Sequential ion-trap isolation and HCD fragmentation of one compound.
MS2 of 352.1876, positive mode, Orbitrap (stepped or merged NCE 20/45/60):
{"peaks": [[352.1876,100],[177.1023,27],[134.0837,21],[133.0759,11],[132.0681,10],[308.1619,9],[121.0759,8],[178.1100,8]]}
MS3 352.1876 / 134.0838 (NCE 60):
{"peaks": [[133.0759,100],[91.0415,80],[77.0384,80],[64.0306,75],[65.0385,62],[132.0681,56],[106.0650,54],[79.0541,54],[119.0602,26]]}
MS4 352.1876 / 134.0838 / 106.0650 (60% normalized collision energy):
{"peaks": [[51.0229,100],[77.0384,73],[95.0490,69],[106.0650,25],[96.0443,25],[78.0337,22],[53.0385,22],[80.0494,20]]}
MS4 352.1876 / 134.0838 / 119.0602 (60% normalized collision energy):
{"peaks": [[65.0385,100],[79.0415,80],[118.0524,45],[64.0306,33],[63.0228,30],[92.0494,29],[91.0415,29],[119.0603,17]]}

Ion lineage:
C18H22N7O+, minus C10H12N5O gives C8H10N2+, minus CH2N gives C7H8N+
C18H22N7O+, minus C10H12N5O gives C8H10N2+, minus CH3 gives C7H7N2+
What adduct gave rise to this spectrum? [M+H]+
Formula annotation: C18H21N7O
Annotation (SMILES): Cc1cnn(-c2cc(NCc3ccnc(N4CCOCC4)c3)ncn2)c1
Compound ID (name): 6-(4-methyl-1H-pyrazol-1-yl)-N-{[2-(morpholin-4-yl)pyridin-4-yl]methyl}pyrimidin-4-amine
